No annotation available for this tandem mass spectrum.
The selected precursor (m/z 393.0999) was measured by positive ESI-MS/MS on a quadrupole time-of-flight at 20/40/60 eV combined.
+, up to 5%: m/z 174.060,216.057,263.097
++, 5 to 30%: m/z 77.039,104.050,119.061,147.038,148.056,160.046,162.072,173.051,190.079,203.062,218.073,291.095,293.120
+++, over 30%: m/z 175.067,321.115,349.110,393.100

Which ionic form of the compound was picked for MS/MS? [M+H]+. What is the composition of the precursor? C20H14FN4O4+. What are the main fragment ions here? 349.110 C19H14FN4O2+, 321.115 C18H14FN4O+, 293.120 C17H14FN4+, 148.056 C9H7FN+, 77.039 C6H5+. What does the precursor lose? CO2 (carbon dioxide) to 349.110. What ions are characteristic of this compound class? 77.039 = phenyl. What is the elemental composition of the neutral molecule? C20H13FN4O4. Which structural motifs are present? carboxylic acid; lactam; benzene ring; aryl fluoride. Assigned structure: O=C1CCC2(C(=O)O)N1c1cc(F)ccc1-c1nc(=O)c(-c3ccccc3)nn12.
